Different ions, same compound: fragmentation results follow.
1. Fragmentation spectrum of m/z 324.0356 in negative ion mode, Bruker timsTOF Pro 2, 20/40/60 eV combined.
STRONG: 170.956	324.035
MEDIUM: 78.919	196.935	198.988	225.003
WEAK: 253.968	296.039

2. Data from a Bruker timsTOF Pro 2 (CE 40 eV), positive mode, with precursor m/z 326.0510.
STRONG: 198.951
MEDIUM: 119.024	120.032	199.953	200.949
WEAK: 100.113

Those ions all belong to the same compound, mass 325.0429 from 324.0356 as [M-H]-, 325.0437 from 326.0510 as [M+H]+.
Predicted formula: C13H16BrN3O2
Fragment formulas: from the [M+H]+ precursor, 198.951 C6H4BrN2O+; 120.032 C6H4N2O+; 119.024 C6H3N2O+
Structure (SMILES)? C=C(C)CN(CC)C(=O)C(=O)Nc1cncc(Br)c1
